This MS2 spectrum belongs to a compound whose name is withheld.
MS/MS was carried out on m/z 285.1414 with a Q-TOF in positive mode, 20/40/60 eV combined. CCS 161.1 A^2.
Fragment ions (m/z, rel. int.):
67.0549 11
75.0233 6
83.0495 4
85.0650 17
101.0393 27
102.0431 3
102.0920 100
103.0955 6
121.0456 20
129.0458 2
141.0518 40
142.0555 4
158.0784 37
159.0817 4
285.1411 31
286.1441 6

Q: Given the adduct [M+H]+, what is the neutral mass? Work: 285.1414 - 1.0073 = 284.1341 Da.
We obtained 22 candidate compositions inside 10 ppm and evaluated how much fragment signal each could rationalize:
C14H18F2N2O2 +1.7 ppm, 95%
C17H17FN2O +5.7 ppm, 67%
C14H21FN2OS -6.1 ppm, 66%
C7H15F3N8O +7.2 ppm, 92%
Fragments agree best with C14H18F2N2O2, which has 6 rings plus double bonds and a +1.7 ppm error.
Fragments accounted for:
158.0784 C8H10F2N+, loss of C6H9NO2
141.0518 C8H7F2+, loss of C6H12N2O2
102.0920 C5H12NO+, loss of C9H7F2NO
85.0650 C5H9O+, loss of C9H10F2N2O
67.0549 C5H7+, loss of C9H12F2N2O2
Taken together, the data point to 1-[2-(2,5-difluorophenyl)ethyl]-3-[(oxolan-3-yl)methyl]urea (C14H18F2N2O2; O=C(NCCc1cc(F)ccc1F)NCC1CCOC1).
